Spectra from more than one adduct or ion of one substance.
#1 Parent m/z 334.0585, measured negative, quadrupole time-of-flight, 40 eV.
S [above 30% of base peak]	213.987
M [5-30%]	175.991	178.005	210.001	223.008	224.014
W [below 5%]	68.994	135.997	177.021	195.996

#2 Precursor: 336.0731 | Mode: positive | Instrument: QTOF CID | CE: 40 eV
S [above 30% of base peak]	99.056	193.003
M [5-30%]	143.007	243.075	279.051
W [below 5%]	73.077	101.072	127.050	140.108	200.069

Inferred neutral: 335.0658 from 334.0585 as [M-H]-; 335.0658 from 336.0731 as [M+H]+
{"formula": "C13H13ClF3N3O2", "fragments": "from the [M+H]+ precursor, 279.051 C11H11ClF3N2O+, 193.003 C8H5ClF3+, 101.072 C4H9N2O+, 99.056 C4H7N2O+, 73.077 C3H9N2+", "smiles": "c1(C(NC(=O)N2CCNC(=O)C2)C(F)(F)F)ccc(Cl)cc1", "name": "N-[1-(4-chlorophenyl)-2,2,2-trifluoroethyl]-3-oxopiperazine-1-carboxamide"}
